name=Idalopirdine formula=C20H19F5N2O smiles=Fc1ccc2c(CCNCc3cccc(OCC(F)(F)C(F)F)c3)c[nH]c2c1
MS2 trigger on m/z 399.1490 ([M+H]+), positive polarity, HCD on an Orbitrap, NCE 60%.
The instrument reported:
m/z 91.054 I 8, m/z 115.054 I 6, m/z 135.061 I 5, m/z 142.065 I 4, m/z 150.072 I 3, m/z 161.064 I 4, m/z 162.072 I 62, m/z 221.059 I 100
